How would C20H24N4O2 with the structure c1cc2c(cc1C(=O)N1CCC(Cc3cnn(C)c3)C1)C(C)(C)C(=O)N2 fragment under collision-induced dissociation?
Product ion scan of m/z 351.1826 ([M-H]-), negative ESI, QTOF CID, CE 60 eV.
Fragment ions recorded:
s [over 30%]	143.038, 239.078, 335.149 [C19H19N4O2-]
m [5 to 30%]	144.047 [C9H6NO-], 159.070, 170.049 [C10H6N2O-], 215.078, 336.160 [C19H20N4O2-]
Collision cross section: 196.5
